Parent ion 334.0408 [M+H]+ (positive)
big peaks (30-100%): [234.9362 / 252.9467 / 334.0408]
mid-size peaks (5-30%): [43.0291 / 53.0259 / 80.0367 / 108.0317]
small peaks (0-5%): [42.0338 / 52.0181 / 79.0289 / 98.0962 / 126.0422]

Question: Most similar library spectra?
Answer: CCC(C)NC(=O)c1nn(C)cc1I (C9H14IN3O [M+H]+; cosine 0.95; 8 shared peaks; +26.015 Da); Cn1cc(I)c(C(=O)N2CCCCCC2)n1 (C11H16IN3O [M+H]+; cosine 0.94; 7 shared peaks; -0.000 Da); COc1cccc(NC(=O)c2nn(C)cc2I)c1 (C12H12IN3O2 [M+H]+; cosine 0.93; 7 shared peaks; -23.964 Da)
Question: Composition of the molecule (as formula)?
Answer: C11H16IN3O
Question: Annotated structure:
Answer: CC1CCCN(C(=O)c2nn(C)cc2I)C1
Question: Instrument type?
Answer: Orbitrap ID-X, MSn scans merged into one pseudo-MS2
Question: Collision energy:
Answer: merged NCE 20/30/40/45/60
